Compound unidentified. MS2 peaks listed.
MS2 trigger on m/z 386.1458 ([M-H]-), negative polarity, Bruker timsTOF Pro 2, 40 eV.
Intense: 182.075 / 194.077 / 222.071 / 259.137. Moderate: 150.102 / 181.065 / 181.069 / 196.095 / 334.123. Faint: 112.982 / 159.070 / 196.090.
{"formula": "C19H22FN5OS", "smiles": "N#CCCN(C(=O)CSc1nnc(CC2CCCC2)[nH]1)c1ccc(F)cc1", "name": "N-(2-cyanoethyl)-2-{[5-(cyclopentylmethyl)-4H-1,2,4-triazol-3-yl]sulfanyl}-N-(4-fluorophenyl)acetamide"}
